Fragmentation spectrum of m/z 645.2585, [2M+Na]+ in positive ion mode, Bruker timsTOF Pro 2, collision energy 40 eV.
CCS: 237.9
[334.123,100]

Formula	C16H19F2NO3
Rdbe	7
